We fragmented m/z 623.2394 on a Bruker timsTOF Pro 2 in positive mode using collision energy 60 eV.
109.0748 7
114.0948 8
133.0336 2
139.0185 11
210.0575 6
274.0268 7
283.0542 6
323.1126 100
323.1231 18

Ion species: [2M+Na]+. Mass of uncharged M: 300.1256. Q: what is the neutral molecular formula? C12H20N4O3S. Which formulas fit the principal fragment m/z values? 109.0748 C4H10N2Na+. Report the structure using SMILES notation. C1CCNC(=O)C(CC)N1S(=O)(=O)c1c(C)n[nH]c1C. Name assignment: (3R)-4-[(3,5-dimethyl-1H-pyrazol-4-yl)sulfonyl]-3-ethyl-1,4-diazepan-2-one.
